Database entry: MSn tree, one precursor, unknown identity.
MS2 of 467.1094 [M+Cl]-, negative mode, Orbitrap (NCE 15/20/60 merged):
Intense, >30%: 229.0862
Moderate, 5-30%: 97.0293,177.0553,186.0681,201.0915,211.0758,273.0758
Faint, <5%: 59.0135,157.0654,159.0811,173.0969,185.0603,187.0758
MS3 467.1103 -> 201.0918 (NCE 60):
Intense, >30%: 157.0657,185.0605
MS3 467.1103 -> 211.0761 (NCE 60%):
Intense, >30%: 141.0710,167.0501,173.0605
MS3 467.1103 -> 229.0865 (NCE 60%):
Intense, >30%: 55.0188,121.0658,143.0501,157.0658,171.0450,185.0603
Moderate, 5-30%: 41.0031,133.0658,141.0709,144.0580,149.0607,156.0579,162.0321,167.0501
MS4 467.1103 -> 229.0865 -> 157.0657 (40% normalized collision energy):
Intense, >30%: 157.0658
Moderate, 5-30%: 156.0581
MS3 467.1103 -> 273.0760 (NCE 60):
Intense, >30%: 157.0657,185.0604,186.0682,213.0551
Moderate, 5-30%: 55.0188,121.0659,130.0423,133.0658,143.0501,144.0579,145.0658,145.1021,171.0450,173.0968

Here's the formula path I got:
C22H24ClO9- -(C9H11ClO7)-> C13H13O2-
C22H24ClO9- -(C8H13ClO7)-> C14H11O2-
C22H24ClO9- -(C8H11ClO6)-> C14H13O3- -(C3H4O2)-> C11H9O-
C22H24ClO9- -(C7H11ClO4)-> C15H13O5-
Formula	C22H24O9
Smiles	C=C1C(=O)OC2C1C(OC(=O)C(=CC)COC(C)=O)C(O)C(C)=C1C(=O)C3OC3(C)C12
